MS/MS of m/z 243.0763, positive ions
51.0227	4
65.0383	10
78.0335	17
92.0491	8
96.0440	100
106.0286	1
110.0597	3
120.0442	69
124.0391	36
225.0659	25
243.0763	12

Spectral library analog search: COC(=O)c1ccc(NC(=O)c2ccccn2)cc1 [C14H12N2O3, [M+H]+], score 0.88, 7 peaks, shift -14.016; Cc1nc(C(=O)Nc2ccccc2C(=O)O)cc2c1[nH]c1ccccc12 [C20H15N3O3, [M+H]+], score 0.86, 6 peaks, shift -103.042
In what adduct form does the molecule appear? [M+H]+
Molecular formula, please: C13H10N2O3
Title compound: 4-(pyridine-2-amido)benzoic acid
Molecular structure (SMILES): O=C(O)c1ccc(NC(=O)c2ccccn2)cc1
MS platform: Orbitrap ID-X
CE: NCE 20/30/60 merged
